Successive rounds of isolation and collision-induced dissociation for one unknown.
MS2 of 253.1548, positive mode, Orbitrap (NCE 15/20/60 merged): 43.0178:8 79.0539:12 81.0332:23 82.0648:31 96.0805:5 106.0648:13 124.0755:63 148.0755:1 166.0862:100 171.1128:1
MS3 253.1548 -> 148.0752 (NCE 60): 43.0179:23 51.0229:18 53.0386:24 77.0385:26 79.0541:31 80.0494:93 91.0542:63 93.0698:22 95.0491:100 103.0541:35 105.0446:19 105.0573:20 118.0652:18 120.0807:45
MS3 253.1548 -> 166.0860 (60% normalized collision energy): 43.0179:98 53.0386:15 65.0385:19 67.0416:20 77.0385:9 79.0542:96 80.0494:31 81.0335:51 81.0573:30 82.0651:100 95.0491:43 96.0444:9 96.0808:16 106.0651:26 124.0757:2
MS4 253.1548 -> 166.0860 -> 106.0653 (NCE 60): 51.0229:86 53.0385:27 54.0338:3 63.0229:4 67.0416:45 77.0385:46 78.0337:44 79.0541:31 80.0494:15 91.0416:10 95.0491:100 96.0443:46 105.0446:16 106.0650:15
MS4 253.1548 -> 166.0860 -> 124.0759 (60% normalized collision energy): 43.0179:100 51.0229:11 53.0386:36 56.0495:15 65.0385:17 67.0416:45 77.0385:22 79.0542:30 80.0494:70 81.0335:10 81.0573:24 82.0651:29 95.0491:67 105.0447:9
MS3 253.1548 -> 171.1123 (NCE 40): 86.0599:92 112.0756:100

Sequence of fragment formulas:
C13H21N2O3+ -(C4H11NO2)-> C9H10NO+
C13H21N2O3+ -(C4H9NO)-> C9H12NO2+ -(C2H4O2)-> C7H8N+
C13H21N2O3+ -(C4H9NO)-> C9H12NO2+ -(C2H2O)-> C7H10NO+
C13H21N2O3+ -(C5H6O)-> C8H15N2O2+
adduct	[M+H]+
formula	C13H20N2O3
smiles	CC(=O)NCC(c1ccc(C)o1)N1CCOCC1
